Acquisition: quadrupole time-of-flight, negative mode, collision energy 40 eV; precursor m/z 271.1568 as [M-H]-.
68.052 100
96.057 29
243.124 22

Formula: C15H20N4O
Precursor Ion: C15H19N4O-
Smiles: CCn1nncc1C(=O)NC(C)(C)c1cccc(C)c1
